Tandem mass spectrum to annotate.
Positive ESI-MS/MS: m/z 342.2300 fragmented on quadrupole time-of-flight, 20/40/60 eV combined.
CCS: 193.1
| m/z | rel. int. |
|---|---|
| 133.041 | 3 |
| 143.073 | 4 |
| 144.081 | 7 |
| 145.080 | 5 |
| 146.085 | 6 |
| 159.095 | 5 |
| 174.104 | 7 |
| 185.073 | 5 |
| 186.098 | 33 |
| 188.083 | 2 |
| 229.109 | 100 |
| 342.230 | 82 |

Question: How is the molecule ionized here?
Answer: [M+H]+
Question: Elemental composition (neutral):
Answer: C19H27N5O
Question: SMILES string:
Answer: c1nc(-n2nc(C)cc2C)ccc1CNC(=O)N(C)CC1CCCC1
Question: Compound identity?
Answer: 3-(cyclopentylmethyl)-1-{[6-(3,5-dimethyl-1H-pyrazol-1-yl)pyridin-3-yl]methyl}-3-methylurea
